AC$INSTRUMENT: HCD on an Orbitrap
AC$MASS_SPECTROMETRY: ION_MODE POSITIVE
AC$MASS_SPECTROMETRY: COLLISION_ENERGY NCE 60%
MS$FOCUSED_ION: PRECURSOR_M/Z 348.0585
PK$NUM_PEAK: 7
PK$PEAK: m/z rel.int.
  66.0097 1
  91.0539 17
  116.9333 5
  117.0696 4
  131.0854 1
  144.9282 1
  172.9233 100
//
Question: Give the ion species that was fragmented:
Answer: [M+H]+
Question: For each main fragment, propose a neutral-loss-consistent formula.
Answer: 172.9233 C5H2BrO2+, 117.0696 C9H9+, 116.9333 C3H2Br+, 91.0539 C7H7+
Question: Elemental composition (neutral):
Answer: C17H18BrNO2
Question: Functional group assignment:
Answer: amide; benzene ring; piperidine; furan; aryl bromide
Question: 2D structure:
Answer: O=C(c1ccc(Br)o1)N1CCC(Cc2ccccc2)CC1
